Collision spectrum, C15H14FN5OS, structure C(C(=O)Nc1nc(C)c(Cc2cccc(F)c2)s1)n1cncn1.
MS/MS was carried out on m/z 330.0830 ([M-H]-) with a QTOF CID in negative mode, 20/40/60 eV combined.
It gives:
330.0836	100
221.0559	29
194.0447	9
187.0675	2
153.0182	3
150.0426	9
146.0415	4
112.0105	40
108.0208	19
68.0264	3
Ion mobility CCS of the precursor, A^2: 181.1
